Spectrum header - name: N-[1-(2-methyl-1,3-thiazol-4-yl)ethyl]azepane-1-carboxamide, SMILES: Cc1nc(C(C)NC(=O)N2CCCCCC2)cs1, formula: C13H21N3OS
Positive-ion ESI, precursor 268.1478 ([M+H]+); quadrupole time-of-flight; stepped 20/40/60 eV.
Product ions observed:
mass	Abund	Annotation
85.0108	12
98.0972	2	C6H12N+
100.1125	16	C6H14N+
126.0377	100	C6H8NS+
126.0920	11	C7H12NO+
143.1185	13	C7H15N2O+
169.0436	31	C7H9N2OS+
268.1490	14	C13H22N3OS+
